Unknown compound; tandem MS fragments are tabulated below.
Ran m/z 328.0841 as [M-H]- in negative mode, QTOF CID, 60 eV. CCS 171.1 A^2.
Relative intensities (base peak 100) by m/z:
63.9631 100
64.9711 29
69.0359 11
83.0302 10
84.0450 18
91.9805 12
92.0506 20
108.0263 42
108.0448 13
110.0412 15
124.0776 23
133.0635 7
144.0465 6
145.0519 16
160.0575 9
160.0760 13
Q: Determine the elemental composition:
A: C12H18F3NO4S
Q: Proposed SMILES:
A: COC(=O)C1(CS(=O)(=O)NCC2CC(C(F)(F)F)C2)CC1
Q: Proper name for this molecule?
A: methyl 1-[({[3-(trifluoromethyl)cyclobutyl]methyl}sulfamoyl)methyl]cyclopropane-1-carboxylate
